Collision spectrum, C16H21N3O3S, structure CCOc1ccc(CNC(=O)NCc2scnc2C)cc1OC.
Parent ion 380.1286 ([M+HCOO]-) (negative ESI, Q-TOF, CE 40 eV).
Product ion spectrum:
mz: [70.996, 98.006, 127.033, 136.040, 155.008, 162.021, 178.087, 206.084, 206.091, 207.006, 235.108, 334.125]
intensity: [25, 100, 32, 18, 3, 21, 13, 38, 10, 3, 18, 11]
ann: [null, "C4H4NS-", "C5H7N2S-", null, null, null, "C10H12NO2-", null, null, null, "C12H15N2O3-", "C16H20N3O3S-"]
